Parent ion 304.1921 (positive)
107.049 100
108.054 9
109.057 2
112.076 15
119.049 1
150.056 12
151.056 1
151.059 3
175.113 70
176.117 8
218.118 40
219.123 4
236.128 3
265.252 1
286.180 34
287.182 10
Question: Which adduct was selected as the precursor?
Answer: [M+H]+
Question: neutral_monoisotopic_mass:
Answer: 303.1834
Question: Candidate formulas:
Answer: C18H25NO3 (+4.6 ppm), C8H23F2N7O3 (+5.9 ppm), C12H26N5O2P (+8.0 ppm), C13H25F4NO2 (+8.8 ppm); 13 CHNOPSFCl formulas within 10 ppm
Question: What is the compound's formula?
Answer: C18H25NO3
Question: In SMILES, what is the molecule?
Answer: c1(CNC(=O)C(C)(O)C2CC2)ccc(OC2CCCC2)cc1
Question: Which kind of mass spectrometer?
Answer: Bruker timsTOF Pro 2
Question: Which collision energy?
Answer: 20 eV
Question: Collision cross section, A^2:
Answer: 172.3
